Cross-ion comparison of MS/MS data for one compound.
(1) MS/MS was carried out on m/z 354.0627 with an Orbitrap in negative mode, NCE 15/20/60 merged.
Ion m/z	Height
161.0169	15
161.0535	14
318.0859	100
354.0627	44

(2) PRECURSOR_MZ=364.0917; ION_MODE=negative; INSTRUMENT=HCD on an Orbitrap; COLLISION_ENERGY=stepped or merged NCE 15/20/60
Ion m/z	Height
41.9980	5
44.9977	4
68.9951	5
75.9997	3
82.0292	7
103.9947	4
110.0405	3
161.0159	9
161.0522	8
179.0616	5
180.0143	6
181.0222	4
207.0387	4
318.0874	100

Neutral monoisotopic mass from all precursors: 319.0933 from 354.0627 as [M+Cl]-; 319.0935 from 364.0917 as [M+HCOO]-.
1. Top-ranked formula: C13H13F4N3O2
2. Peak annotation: from the [M+Cl]- precursor, 318.0859 C13H12F4N3O2-, 161.0535 C6H7F2N2O-, 161.0169 C5H3F2N2O2-
3. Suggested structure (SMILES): O=C(CN1CCN(c2ccc(F)cc2)C1=O)NCC(F)(F)F
